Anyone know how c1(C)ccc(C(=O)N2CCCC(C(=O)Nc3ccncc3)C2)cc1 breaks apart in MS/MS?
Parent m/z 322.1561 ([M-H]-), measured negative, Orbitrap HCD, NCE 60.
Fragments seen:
41.998,8
91.055,11
93.045,100
133.065,35
134.061,2
135.045,12
160.076,60
